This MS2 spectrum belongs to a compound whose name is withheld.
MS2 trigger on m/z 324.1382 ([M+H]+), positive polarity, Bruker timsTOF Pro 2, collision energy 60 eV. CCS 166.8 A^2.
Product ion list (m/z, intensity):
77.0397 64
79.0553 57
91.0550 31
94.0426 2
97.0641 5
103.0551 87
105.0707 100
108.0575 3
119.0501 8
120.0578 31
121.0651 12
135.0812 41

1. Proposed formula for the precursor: C15H22N3O3S+
2. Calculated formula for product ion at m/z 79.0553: C6H7+
3. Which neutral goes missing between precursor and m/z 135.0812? C6H11N3O2S
4. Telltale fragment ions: 121.0651 = methoxybenzyl, 91.0550 = benzyl/tropylium, 77.0397 = phenyl
5. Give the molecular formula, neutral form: C15H21N3O3S
6. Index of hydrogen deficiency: 7
7. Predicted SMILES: CCCn1c(C)nnc1S(=O)(=O)CCc1ccc(OC)cc1
